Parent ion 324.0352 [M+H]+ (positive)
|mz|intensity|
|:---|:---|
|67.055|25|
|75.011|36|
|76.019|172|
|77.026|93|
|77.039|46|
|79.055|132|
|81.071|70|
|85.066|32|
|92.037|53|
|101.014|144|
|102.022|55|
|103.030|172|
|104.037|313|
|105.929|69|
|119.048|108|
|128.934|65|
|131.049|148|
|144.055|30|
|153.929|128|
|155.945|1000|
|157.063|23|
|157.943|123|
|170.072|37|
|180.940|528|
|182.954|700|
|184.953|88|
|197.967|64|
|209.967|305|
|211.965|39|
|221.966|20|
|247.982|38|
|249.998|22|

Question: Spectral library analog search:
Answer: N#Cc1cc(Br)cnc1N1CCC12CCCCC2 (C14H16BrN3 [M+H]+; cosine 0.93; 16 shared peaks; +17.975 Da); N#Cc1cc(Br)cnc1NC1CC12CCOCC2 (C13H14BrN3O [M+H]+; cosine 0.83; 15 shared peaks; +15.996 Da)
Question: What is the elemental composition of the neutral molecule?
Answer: C13H14BrN3O2
Question: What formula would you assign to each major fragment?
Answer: 182.954 C6H4BrN2+; 180.940 C6H2BrN2+; 155.945 C5H3BrN+
Question: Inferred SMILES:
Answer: N#Cc1cc(Br)cnc1NCC(CC(=O)O)C1CC1
Question: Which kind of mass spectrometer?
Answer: Bruker timsTOF Pro 2
Question: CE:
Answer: 60 eV
Question: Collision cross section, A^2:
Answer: 164.7
